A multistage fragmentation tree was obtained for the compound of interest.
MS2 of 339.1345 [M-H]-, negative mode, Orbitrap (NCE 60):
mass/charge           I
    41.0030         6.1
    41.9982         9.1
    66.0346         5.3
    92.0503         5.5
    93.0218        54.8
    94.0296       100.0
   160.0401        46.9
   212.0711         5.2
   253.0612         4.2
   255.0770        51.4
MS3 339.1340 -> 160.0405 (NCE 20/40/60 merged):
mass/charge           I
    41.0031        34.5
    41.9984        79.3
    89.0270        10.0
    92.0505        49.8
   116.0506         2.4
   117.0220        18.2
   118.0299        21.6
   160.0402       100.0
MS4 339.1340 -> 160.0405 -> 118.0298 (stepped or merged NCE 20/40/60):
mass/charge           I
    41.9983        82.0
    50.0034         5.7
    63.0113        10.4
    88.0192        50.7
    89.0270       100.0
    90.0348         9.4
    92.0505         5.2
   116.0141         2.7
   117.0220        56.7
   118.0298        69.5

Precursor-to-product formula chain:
C19H19N2O4- -(C10H13NO2)-> C9H6NO2- -(C2H2O)-> C7H4NO-
Formula: C19H20N2O4
Name: N-(4-acetylphenyl)-2-(oxan-4-yloxy)pyridine-4-carboxamide
Smiles: CC(=O)c1ccc(NC(=O)c2ccnc(OC3CCOCC3)c2)cc1
